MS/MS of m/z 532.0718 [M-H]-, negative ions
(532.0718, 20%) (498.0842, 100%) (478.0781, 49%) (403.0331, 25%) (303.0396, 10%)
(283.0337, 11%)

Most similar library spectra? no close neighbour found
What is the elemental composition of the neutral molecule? C23H15F8N3OS
Best-matching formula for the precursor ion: C23H14F8N3OS-
Which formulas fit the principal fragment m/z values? 303.0396 C10H9F6N2S-
Degrees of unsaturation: 14
Which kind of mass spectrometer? Orbitrap ID-X
CE: NCE 15%
